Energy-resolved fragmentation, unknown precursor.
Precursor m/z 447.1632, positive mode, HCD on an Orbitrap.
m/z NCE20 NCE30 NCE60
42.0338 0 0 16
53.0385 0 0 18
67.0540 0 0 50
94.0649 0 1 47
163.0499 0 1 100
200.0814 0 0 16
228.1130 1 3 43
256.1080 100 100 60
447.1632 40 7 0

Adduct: [M+H]+
Fragments: 256.1080 C14H14N3O2+, 228.1130 C13H14N3O+, 200.0814 C11H10N3O+, 94.0649 C6H8N+, 67.0540 C5H7+, 53.0385 C4H5+, 42.0338 C2H4N+
Formula: C22H21F3N4O3
Smiles: N(C(=O)C1CCCN(c2ccc(-c3ccco3)nn2)C1)c1cc(C(F)(F)F)ccc1OC
